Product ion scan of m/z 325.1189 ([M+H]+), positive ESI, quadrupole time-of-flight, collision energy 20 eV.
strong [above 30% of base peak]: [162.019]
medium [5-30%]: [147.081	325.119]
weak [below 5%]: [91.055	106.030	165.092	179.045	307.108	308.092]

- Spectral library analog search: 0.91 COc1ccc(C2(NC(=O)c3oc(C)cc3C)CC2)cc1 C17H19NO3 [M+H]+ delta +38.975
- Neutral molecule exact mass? 324.1110
- State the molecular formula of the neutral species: C18H16N2O4
- Neutral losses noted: H3N (ammonia) to 308.092
- Double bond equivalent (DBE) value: 12
- Deduced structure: COc1cccc(C2(NC(=O)c3ncoc3-c3ccco3)CC2)c1
